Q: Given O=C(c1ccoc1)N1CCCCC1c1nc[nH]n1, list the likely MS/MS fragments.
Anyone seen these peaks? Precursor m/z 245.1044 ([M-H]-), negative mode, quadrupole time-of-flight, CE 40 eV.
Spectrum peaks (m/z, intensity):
134.074(1.00) <C7H8N3->
118.042(0.63) <C6H4N3->
110.024(0.42) <C5H4NO2->
107.049(0.38)
151.099(0.20) <C7H11N4->
177.077(0.16) <C8H9N4O->
81.034(0.10) <C5H5O->
132.057(0.07) <C7H6N3->
CCS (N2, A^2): 155.6
